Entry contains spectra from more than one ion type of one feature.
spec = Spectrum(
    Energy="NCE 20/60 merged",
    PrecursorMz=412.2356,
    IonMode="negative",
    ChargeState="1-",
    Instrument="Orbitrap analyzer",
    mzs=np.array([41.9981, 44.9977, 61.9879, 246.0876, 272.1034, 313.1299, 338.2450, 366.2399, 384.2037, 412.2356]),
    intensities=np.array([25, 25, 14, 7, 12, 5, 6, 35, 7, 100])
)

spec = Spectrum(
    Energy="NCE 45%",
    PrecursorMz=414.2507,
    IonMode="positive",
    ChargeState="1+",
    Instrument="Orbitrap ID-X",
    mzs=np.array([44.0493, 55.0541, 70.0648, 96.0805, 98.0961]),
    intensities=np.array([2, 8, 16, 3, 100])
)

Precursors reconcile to 413.2429 from 412.2356 as [M-H]-, 413.2434 from 414.2507 as [M+H]+.
Which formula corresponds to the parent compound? C22H31N5O3
Exercise: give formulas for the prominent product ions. from the [M-H]- precursor, 384.2037 C20H26N5O3-; 313.1299 C16H17N4O3-; 272.1034 C14H14N3O3-; 246.0876 C12H12N3O3-; 41.9981 CNO-
Putative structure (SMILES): CCn1c(=O)[nH]c2cc(C(=O)N(C)C3CCN(C4CCN(C)CC4)C3)ccc2c1=O
